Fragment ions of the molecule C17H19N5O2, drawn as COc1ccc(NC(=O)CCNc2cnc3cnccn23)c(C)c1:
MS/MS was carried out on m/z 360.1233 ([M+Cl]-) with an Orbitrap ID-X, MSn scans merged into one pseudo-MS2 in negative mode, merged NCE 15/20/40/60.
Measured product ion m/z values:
m/z	intensité	attribution
41.0031	619	C2HO-
121.0532	999
136.0767	256	C8H10NO-
148.0403	93	C8H6NO2-
163.0637	154
178.0875	771	C10H12NO2-
324.1466	956	C17H18N5O2-
360.1233	389
